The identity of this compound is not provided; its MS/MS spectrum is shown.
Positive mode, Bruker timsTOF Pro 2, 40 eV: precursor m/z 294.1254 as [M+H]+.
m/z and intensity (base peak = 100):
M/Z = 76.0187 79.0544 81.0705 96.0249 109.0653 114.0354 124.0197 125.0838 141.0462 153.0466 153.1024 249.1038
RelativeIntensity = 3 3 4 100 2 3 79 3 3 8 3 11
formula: C14H16FN3O3
smiles: NC(=O)C12CCOCC1CN(C(=O)c1ccc(F)cn1)C2
